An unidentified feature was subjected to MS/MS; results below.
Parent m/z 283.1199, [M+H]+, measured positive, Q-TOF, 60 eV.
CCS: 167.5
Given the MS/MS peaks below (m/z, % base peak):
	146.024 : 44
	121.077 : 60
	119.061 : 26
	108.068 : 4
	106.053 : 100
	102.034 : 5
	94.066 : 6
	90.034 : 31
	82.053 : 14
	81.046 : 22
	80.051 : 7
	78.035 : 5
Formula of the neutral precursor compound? C15H14N4O2
Structure, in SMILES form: O=C(c1cc2ncccc2o1)N1CCCC1c1ncc[nH]1
Identify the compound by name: 2-(1-{furo[3,2-b]pyridine-2-carbonyl}pyrrolidin-2-yl)-1H-imidazole
